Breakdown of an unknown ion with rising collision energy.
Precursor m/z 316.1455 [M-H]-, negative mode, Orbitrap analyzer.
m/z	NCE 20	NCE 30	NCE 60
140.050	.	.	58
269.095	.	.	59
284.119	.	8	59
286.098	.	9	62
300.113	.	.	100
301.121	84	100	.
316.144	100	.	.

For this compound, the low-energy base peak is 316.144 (C20H18N3O-) and the high-energy base peak is 300.113 (C19H14N3O-).
Major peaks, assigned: 301.121 C19H15N3O-, 300.113 C19H14N3O-, 286.098 C18H12N3O-, 284.119 C19H14N3-
Give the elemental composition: C20H19N3O
Best-matching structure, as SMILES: COc1cc(=C2C=c3ccccc3=N2)[nH]c1=Cc1[nH]c(C)cc1C
Identified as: Obatoclax
